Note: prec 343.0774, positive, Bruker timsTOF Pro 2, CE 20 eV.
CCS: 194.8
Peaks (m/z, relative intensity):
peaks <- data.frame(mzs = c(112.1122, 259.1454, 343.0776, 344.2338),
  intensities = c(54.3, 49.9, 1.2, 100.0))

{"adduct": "[M+H]+", "formula": "C14H13ClF2N4O2", "precursor_ion": "C14H14ClF2N4O2+", "smiles": "O=C(c1cc(F)c(Cl)cc1F)N1CCC(O)(Cn2ccnn2)C1", "name": "1-(4-chloro-2,5-difluorobenzoyl)-3-[(1H-1,2,3-triazol-1-yl)methyl]pyrrolidin-3-ol"}
